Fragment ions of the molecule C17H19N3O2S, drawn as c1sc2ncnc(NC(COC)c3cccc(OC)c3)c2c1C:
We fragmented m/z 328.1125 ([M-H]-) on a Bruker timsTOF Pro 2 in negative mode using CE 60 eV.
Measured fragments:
tall [>30%]: m/z 280.0555 [C15H10N3OS-], 163.0337 [C8H7N2S-]
medium [5-30%]: m/z 118.0307, 161.0181 [C8H5N2S-], 132.0459 [C8H6NO-], 241.0434
short [<5%]: m/z 137.0171 [C6H5N2S-], 266.0387 [C14H8N3OS-], 165.0107, 253.0451 [C14H9N2OS-], 239.0306, 164.0264, 209.0143, 214.0303, 279.0489, 225.0521, 188.0320, 122.0061, 234.0688
Ion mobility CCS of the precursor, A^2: 181.9
